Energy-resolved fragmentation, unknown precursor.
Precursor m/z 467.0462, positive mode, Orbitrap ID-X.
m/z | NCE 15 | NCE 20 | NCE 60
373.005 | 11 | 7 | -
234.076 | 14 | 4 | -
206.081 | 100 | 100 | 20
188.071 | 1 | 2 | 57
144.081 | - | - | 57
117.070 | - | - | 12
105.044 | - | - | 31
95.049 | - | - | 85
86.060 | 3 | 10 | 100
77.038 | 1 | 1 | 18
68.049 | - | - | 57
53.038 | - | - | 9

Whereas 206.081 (C11H12NO3+) is the most intense fragment under gentle conditions, 86.060 (C4H8NO+) prevails under harsh ones.
Selected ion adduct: [M+H]+. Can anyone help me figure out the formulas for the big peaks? 373.005 C13H14IN2O3+; 234.076 C12H12NO4+; 206.081 C11H12NO3+; 188.071 C11H10NO2+; 144.081 C10H10N+; 95.049 C6H7O+; 86.060 C4H8NO+; 77.038 C6H5+. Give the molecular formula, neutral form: C19H19IN2O4. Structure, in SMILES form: N1(C(=O)Oc2ccccc2)CC(O)CC1C(=O)Nc1ccc(I)cc1C. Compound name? phenyl 4-hydroxy-2-[(4-iodo-2-methylphenyl)carbamoyl]pyrrolidine-1-carboxylate.
